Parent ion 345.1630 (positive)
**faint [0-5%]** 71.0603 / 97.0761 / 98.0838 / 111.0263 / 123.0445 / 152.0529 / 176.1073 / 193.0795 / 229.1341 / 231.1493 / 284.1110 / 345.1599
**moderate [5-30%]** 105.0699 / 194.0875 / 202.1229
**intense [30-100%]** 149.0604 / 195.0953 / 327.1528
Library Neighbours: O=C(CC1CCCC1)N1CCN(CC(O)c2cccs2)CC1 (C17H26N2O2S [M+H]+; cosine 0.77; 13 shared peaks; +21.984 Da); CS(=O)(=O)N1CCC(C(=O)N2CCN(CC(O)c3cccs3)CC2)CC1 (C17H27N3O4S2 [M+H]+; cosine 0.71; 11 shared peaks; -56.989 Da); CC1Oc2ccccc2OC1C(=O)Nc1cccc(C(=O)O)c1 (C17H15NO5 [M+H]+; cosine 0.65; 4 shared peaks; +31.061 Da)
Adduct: [M+H]+
Neutral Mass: 344.1558
Formula: C19H24N2O2S
Smiles: Cc1cccc(CC(=O)N2CCN(CC(O)c3cccs3)CC2)c1
Instrument: Orbitrap ID-X
Collision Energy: 30% (normalized)
